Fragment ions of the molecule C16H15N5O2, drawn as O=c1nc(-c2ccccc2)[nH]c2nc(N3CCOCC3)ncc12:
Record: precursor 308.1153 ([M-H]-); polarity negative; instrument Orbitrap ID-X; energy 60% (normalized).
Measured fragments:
* 264.0891|100
* 262.0734|64
* 278.1049|44
* 239.0572|39
* 290.1050|30
* 223.0623|21
* 308.1159|21
* 236.0692|15
* 252.0891|15
* 211.0622|13
* 237.0781|12
* 250.0732|8
* 238.0729|7
* 196.0512|7
* 282.1000|5
* 221.0466|5
